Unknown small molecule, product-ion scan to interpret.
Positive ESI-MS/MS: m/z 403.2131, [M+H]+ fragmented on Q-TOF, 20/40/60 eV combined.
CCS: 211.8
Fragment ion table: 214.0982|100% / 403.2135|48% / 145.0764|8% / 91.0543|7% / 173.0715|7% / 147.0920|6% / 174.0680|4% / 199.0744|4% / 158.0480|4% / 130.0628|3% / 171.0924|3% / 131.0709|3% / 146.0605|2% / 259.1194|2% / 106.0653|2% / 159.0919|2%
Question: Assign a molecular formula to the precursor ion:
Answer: C24H27N4O2+
Question: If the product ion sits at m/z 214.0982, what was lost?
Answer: C12H15NO
Question: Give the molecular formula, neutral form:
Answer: C24H26N4O2
Question: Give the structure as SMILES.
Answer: Cc1ccc(-n2nc(C)cc2NC(=O)C(=O)NC(c2ccccc2)C2CCC2)cc1
